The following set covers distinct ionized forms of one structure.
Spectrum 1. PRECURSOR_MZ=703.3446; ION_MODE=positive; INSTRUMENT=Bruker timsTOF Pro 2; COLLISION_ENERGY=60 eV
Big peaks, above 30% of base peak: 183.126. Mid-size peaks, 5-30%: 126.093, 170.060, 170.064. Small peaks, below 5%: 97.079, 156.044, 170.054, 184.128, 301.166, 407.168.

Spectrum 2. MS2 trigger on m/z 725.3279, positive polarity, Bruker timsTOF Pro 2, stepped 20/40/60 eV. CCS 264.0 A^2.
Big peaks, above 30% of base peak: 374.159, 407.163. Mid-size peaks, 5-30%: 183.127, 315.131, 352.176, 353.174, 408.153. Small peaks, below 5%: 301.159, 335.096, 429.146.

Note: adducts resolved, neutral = 351.1687 from 703.3446 as [2M+H]+, 351.1693 from 725.3279 as [2M+Na]+.
- Molecular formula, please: C19H21N5O2
- What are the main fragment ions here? from the [2M+Na]+ precursor, 374.159 C19H21N5NaO2+
- Connectivity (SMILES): COC1CN(C(=O)c2c[nH]cc2-c2ccccc2)CC1c1cn(C)nn1
- Common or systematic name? 4-[(3S,4S)-4-methoxy-1-(4-phenyl-1H-pyrrole-3-carbonyl)pyrrolidin-3-yl]-1-methyl-1H-1,2,3-triazole
